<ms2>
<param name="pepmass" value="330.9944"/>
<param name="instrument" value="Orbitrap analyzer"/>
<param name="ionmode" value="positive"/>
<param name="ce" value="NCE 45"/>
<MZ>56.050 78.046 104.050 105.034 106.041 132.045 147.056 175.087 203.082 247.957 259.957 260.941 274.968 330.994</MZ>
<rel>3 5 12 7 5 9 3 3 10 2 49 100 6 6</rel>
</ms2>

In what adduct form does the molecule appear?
[M+H]+
State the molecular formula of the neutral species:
C11H11IN2O2
Connectivity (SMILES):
CCc1nnc(-c2ccc(OC)c(I)c2)o1
What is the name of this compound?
2-ethyl-5-(3-iodo-4-methoxyphenyl)-1,3,4-oxadiazole
